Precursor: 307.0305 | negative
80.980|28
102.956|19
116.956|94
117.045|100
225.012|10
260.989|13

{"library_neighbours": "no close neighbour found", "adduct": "[M-H]-", "candidate_formulas": "C7H16Cl2FN4O2P (+1.9 ppm), C14H13ClN2O2S (-2.8 ppm), C12H7ClF2N6 (-3.6 ppm); 44 CHNOPSFCl formulas within 5 ppm", "formula": "C14H13ClN2O2S", "precursor_ion": "C14H12ClN2O2S-", "fragments": "260.989 C12H6ClN2OS-; 117.045 C7H5N2-; 116.956 C4H2ClS-; 80.980 C4HS-", "smiles": "CCOc1ccccc1C=NNC(=O)c1ccc(Cl)s1", "instrument": "Orbitrap ID-X", "collision_energy": "NCE 30%"}
